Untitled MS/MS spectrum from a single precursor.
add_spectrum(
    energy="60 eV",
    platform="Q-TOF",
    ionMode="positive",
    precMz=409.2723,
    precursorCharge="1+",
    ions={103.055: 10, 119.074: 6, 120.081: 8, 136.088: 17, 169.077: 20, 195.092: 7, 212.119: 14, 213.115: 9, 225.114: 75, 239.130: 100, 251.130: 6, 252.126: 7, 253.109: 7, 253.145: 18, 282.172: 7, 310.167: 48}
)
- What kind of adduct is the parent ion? [M+H]+
- So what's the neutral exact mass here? 408.2638
- formula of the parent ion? C23H33N6O+
- Give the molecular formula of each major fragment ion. 310.167 C17H20N5O+, 239.130 C14H15N4+, 225.114 C13H13N4+
- m/z 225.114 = C13H13N4+
- What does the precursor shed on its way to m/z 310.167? C6H13N
- Which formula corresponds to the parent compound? C23H32N6O
- How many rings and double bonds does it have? 11
- Anyone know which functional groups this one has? lactam; tertiary amine; aniline nitrogen; benzene ring; piperidine; piperazine; pyrimidine
- Identified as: 1-methyl-4-(6-{[2-(4-methylpiperidin-1-yl)-2-phenylethyl]amino}pyrimidin-4-yl)piperazin-2-one
- Deduced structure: C1CN(C)C(=O)CN1c1cc(NCC(c2ccccc2)N2CCC(C)CC2)ncn1
